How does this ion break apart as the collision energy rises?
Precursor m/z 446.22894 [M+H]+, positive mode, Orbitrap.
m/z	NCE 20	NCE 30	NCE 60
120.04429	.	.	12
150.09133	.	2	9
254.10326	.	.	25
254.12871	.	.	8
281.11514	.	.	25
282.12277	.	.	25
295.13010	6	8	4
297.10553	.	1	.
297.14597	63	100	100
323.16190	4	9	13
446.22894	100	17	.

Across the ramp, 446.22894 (C24H28N7O2+) is the base peak at the low end and 297.14597 (C15H17N6O+) at the high end.
Q: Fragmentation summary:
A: 323.16190 C17H19N6O+, 297.14597 C15H17N6O+, 281.11514 C14H13N6O+, 254.10326 C13H12N5O+, 120.04429 C7H6NO+
Q: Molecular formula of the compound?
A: C24H27N7O2
Q: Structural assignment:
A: COc1cccc(Nc2nc(N3CCN(c4ccccc4OC)CC3)nc3c2cnn3C)c1
